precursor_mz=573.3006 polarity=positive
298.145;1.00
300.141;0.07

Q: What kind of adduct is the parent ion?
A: [2M+Na]+
Q: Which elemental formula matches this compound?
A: C13H25NO3S
Q: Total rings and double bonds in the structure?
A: 2
Q: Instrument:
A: Bruker timsTOF Pro 2
Q: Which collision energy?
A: 20/40/60 eV combined
Q: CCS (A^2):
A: 241.8
